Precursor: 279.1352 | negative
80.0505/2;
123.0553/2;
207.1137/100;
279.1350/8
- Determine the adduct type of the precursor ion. [M-H]-
- Which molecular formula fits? C14H20N2O4
- Calculated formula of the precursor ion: C14H19N2O4-
- Which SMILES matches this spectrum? Cn1cccc1C(=O)N(CCC(=O)O)CC1CCCO1
- Which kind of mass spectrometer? Bruker timsTOF Pro 2
- Which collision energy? 20 eV
- CCS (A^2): 177.6
